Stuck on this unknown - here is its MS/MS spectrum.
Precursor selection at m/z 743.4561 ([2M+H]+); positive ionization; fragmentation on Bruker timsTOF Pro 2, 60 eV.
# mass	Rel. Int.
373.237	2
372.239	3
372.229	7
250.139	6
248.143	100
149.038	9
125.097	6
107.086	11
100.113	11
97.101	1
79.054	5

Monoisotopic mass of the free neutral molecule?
371.2243
Which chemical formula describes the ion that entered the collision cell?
C36H67N6O6S2+
Key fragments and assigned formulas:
248.143 C10H22N3O2S+, 149.038 C4H9N2O2S+, 125.097 C8H13O+, 107.086 C8H11+, 100.113 C6H14N+
Annotation, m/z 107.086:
C8H11+
Molecular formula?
C18H33N3O3S
Determine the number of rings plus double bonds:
4
Substructures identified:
amide; sulfonamide; piperazine
Which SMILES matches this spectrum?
O=C(CCC1CCCC1)N1CCN(S(=O)(=O)N2CCCCCC2)CC1
